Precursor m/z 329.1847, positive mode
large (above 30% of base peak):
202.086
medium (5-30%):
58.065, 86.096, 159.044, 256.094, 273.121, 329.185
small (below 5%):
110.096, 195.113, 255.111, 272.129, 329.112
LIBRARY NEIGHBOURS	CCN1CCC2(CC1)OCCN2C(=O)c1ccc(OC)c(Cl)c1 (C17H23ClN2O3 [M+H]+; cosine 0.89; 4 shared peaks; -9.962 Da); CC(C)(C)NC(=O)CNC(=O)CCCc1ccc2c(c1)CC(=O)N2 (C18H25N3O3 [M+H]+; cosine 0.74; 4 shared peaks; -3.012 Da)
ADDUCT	[M+H]+
FORMULA	C19H24N2O3
SMILES	C1CN(CC)CCC12OCCN2C(=O)c1oc2ccccc2c1C
INSTRUMENT	Orbitrap ID-X
COLLISION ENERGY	NCE 30%
